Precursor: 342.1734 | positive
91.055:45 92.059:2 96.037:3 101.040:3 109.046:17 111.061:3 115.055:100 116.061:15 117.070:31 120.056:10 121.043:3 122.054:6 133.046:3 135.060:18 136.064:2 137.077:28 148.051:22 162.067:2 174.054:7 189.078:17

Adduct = [M+H]+
Candidate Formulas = C18H20FN5O (+2.7 ppm), C14H25F2NO6 (+3.3 ppm), C13H26F2N3O3P (-5.5 ppm), C13H29ClN3O3P (+7.7 ppm), C12H25ClFN5O3 (+9.2 ppm); 37 CHNOPSFCl formulas within 10 ppm
Formula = C18H20FN5O
Precursor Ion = C18H21FN5O+
Smiles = Cc1cc(F)ccc1C(C)NC(=O)c1cn(C)nc1-c1cnn(C)c1
Instrument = Bruker timsTOF Pro 2
Collision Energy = 60 eV
Ccs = 189.5
